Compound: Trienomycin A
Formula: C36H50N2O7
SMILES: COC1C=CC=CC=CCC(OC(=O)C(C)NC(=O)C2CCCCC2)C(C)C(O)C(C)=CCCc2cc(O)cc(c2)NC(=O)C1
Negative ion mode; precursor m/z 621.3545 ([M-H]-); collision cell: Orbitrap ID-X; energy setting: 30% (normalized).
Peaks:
m/z	height	label
88.0401	4	C3H6NO2-
180.1029	9	C10H14NO2-
198.1131	100	C10H16NO3-
230.0818	18
350.1756	4
